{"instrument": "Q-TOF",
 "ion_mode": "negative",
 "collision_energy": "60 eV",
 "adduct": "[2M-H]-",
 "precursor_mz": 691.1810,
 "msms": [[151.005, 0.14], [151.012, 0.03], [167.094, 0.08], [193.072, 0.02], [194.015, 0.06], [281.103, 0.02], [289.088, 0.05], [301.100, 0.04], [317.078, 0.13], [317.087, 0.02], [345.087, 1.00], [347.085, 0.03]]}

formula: C15H15ClN6O2
fragments: 167.094 C7H11N4O-
groups: amide; benzene ring; piperidine; pyrazole; aryl chloride
smiles: O=C(c1n[nH]c2ccc(Cl)cc12)N1CCCC(c2nc(=O)[nH][nH]2)C1
